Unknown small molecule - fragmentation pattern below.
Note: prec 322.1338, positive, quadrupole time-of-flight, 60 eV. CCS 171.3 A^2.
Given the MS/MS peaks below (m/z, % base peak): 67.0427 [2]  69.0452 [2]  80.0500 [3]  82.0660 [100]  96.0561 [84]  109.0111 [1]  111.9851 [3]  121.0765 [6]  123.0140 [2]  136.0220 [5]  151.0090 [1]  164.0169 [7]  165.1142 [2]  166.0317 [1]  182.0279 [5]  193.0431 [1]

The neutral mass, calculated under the [M+H]+ assumption, is 322.1338 - 1.0073 = 321.1265 Da.
Elemental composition C14H19N5O2S (+1.8 ppm, RDBE 8), picked from 44 formulas within 10 ppm.
Fragment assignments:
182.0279 C8H8NO2S+, loss of C6H12N4
164.0169 C8H6NOS+, loss of C6H14N4O
136.0220 C7H6NS+, loss of C7H14N4O2
96.0561 C4H6N3+, loss of C10H14N2O2S
82.0660 C5H8N+, loss of C9H12N4O2S
80.0500 C5H6N+, loss of C9H14N4O2S
Parts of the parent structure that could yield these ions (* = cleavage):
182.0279 *CC(*)c1nc(C(=O)OCC)cs1
96.0561 *Cc1ncnn1C
82.0660 *CN1CCCC1*
80.0500 *CN1CCCC1*
Result: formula C14H19N5O2S, SMILES CCOC(=O)c1csc(C2CCCN2Cc2ncnn2C)n1
